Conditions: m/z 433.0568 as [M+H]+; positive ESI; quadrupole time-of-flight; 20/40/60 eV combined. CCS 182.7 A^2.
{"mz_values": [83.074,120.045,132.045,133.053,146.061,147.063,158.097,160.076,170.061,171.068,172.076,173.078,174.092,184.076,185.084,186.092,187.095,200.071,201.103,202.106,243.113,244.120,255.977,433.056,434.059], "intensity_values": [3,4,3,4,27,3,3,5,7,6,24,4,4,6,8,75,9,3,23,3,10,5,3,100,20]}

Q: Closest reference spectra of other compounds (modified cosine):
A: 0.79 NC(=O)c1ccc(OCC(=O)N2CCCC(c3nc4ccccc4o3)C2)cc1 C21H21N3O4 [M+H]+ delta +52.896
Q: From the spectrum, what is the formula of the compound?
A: C20H18BrFN2O3
Q: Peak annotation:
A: 201.103 C12H13N2O+; 186.092 C12H12NO+; 172.076 C11H10NO+
Q: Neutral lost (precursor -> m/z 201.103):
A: C8H6BrFO2
Q: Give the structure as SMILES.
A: c1(OCC(=O)N2CCCC(c3nc4ccccc4o3)C2)ccc(Br)cc1F
